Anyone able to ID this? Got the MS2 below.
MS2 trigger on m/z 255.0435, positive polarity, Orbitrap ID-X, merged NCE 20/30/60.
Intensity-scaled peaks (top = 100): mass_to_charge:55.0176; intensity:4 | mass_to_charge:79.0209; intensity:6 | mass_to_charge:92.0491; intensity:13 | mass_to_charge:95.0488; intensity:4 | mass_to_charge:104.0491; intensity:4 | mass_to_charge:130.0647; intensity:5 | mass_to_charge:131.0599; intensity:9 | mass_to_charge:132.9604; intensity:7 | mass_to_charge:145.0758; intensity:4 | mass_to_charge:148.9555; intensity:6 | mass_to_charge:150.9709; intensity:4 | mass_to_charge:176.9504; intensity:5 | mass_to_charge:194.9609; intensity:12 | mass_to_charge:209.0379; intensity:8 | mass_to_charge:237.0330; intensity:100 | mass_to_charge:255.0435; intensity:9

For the [M+H]+ case the neutral comes to 255.0435 - 1.0073 = 254.0362 Da.
Entry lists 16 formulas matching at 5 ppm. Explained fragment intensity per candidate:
C10H10N2O4S +0.4 ppm, 88%
C9H8FN4O2P -2.6 ppm, 79%
C10H8ClFN4O -3.3 ppm, 75%
C7H11FN2O5S -4.1 ppm, 74%
C10H10N2O4S is favoured by the fragmentation data (+0.4 ppm; RDBE 7).
The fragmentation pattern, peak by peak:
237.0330 C10H9N2O3S+, loss of water (H2O)
209.0379 C9H9N2O2S+, loss of formic acid (or H2O + CO) (CH2O2)
145.0758 C9H9N2+, loss of CH2O4S
131.0599 C8H7N2+, loss of C2H4O4S
130.0647 C9H8N+, loss of CH3NO4S
92.0491 C6H6N+, loss of C4H5NO4S
55.0176 C3H3O+, loss of C7H8N2O3S
Pieces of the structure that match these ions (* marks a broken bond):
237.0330 *C(=O)CCC1=NS(=O)(=O)c2ccccc2N1
209.0379 *CCC1=NS(=O)(=O)c2ccccc2N1
92.0491 *Nc1ccccc1*
55.0176 *CCC(*)=O
Verdict: O=C(O)CCC1=NS(=O)(=O)c2ccccc2N1 (formula C10H10N2O4S).
